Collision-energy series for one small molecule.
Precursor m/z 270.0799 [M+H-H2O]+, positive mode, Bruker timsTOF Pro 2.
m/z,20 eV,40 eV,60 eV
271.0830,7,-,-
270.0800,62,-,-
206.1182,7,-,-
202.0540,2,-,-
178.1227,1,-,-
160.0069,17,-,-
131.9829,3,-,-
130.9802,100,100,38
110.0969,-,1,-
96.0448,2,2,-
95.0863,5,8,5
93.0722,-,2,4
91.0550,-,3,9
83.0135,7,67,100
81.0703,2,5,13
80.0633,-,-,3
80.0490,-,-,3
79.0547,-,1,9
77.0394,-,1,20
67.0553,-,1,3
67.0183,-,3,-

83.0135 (C4H3O2+) becomes the base peak at high energy, while 130.9802 (C4H3O3S+) holds that role at low energy.
{"formula": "C12H17NO5S", "smiles": "O=C(O)C1CCCCC1CNS(=O)(=O)c1ccco1"}
